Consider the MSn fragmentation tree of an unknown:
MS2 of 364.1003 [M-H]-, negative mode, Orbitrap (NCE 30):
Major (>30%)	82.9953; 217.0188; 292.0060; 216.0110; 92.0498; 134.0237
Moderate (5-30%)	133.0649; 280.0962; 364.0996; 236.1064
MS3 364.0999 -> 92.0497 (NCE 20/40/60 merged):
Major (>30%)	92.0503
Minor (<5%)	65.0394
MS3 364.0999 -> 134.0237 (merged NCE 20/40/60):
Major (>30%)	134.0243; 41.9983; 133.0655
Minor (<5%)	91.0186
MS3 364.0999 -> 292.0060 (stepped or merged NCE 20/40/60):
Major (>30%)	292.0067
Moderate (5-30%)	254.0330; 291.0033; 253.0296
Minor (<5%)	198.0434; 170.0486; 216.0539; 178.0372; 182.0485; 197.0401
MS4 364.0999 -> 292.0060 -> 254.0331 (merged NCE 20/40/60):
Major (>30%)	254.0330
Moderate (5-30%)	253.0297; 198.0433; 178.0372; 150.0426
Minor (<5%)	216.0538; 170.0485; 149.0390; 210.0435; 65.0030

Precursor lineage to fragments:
C21H18NO3S- -(C15H12O3S)-> C6H6N-
C21H18NO3S- -(C14H14OS)-> C7H4NO2-
Neutral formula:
C21H19NO3S
2D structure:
Cc1ccc(C(=O)COc2cccc(NC(=O)c3cccs3)c2)cc1C
